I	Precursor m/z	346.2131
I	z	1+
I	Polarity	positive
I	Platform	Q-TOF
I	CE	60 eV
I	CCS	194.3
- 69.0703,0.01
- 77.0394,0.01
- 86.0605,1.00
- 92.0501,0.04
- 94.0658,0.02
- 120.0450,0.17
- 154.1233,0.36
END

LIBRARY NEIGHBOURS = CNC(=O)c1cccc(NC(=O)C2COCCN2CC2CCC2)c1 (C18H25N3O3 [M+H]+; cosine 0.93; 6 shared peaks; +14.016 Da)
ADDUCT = [M+H]+
FORMULA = C19H27N3O3
PRECURSOR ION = C19H28N3O3+
FRAGMENTS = 154.1233 C9H16NO+; 120.0450 C7H6NO+; 92.0501 C6H6N+; 86.0605 C4H8NO+
GROUPS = amide, tertiary amine, benzene ring, morpholine
SMILES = CCNC(=O)c1ccc(NC(=O)C2COCCN2CC2CCC2)cc1
